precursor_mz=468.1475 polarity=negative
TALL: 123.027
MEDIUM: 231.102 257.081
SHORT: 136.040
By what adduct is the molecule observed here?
[M-H]-
MolecularFormula:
C25H27NO6S
For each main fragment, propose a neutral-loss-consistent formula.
257.081 C15H13O4-, 231.102 C14H15O3-, 123.027 C7H7S-
Superclass/class:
Organic acids and derivatives > Carboxylic acids and derivatives
What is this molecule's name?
EiM07-20368
Enter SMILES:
COc1ccc2c(C)c(CCC(=O)NC(CSCc3ccccc3)C(=O)O)c(=O)oc2c1C
Which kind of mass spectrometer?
Orbitrap ID-X
CE:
NCE 30
